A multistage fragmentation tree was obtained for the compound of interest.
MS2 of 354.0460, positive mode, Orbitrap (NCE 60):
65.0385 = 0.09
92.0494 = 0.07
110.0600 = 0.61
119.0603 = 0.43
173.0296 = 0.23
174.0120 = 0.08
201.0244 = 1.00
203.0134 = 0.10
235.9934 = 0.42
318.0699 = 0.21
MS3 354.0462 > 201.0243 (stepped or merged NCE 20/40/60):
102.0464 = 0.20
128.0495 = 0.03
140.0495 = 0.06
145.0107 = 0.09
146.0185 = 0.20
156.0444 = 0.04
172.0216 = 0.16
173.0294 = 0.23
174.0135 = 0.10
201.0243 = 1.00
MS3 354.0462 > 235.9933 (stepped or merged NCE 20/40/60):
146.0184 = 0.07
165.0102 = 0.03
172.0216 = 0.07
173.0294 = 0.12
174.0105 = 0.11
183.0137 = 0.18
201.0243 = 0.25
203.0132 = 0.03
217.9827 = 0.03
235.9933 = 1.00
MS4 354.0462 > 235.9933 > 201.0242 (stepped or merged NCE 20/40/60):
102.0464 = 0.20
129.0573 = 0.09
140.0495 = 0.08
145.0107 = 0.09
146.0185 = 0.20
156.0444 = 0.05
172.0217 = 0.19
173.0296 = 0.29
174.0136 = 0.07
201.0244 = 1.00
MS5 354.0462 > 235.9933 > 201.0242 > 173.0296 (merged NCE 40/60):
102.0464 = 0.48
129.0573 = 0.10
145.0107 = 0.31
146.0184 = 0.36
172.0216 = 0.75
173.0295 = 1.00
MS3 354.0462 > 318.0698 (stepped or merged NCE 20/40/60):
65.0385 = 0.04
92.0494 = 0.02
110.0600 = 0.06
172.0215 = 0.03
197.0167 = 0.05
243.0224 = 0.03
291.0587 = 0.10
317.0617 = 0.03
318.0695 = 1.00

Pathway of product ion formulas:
C18H13ClN3OS+ -(ClH)-> C18H12N3OS+
{"adduct": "[M+H]+", "formula": "C18H12ClN3OS", "smiles": "n1ccc(C)cc1-c1nc2scc(-c3ccccc3Cl)c2c(=O)[nH]1"}
